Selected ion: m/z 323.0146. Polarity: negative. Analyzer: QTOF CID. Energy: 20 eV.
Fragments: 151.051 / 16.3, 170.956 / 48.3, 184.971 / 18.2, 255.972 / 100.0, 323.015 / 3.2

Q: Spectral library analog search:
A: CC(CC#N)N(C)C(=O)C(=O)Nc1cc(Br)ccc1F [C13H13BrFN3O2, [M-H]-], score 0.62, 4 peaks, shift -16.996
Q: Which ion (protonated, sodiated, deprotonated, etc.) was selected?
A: [M-H]-
Q: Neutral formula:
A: C12H13BrN4O2
Q: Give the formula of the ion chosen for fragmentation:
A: C12H12BrN4O2-
Q: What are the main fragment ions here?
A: 255.972 C8H7BrN3O2-, 184.971 C6H6BrN2-, 170.956 C5H4BrN2-
Q: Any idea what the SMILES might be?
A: CC(CC#N)N(C)C(=O)C(=O)Nc1cncc(Br)c1
